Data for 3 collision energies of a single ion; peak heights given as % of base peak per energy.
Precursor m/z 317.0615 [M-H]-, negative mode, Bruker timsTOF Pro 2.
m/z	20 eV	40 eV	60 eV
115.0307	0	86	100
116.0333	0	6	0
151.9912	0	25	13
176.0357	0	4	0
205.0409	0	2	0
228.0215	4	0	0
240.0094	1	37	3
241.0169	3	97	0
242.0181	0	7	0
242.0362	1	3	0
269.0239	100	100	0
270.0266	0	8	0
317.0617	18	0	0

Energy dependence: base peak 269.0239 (C13H6ClN4O-) at low CE -> 115.0307 (C7H3N2-) at high CE.
Formula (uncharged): C15H12ClFN4O
Resolved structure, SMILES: CCn1nnc2cc(C(=O)Nc3cccc(Cl)c3F)ccc21
